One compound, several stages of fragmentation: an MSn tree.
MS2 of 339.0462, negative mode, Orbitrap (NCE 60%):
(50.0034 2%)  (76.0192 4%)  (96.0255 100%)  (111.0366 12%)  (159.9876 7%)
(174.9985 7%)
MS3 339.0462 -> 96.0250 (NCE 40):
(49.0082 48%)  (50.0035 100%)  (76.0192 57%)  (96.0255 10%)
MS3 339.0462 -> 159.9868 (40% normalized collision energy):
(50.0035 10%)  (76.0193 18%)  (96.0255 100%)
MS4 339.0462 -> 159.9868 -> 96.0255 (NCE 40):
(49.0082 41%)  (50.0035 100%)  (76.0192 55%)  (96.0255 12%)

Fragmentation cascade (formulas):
C14H12FN2O5S- -(C9H9NO5S)-> C5H3FN-
C14H12FN2O5S- -(C6H10FNO4)-> C8H2NOS-
Question: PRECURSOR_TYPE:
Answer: [M-H]-
Question: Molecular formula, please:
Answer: C14H13FN2O5S
Question: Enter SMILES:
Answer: C(c1ccc(O)cc1)C(NS(=O)(=O)c1cncc(F)c1)C(=O)O
